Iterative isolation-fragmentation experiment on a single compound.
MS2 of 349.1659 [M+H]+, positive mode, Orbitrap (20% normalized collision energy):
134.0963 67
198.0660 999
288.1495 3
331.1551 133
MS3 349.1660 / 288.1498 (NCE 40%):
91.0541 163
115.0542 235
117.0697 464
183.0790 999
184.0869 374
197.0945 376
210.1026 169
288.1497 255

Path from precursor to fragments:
C20H21N4O2+, minus CH3NO2 gives C19H18N3+
Provide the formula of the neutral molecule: C20H20N4O2. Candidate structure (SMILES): c1(C(=O)NC(C)C(O)c2ccccc2)ccc(Nc2ncccn2)cc1.
